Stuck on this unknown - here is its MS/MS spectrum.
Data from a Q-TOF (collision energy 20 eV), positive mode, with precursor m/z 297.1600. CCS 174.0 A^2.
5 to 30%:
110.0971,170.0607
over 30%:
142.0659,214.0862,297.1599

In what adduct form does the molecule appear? [M+H]+. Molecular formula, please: C18H20N2O2. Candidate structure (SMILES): C1COC(C2CC2)CN1C(=O)C1(c2ccc(C#N)cc2)CC1.
